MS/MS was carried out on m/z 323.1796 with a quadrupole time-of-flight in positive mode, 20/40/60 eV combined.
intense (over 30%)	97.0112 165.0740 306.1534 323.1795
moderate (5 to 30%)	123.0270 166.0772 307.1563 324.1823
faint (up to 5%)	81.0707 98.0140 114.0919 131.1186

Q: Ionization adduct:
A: [M+H]+
Q: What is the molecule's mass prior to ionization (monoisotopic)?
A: 322.1715
Q: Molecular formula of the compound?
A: C17H26N2O2S
Q: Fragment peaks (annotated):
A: 306.1534 C17H24NO2S+, 165.0740 C10H13S+, 97.0112 C5H5S+
Q: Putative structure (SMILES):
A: NCC1CN(C(=O)C2(c3cccs3)CCCCC2)CCCO1
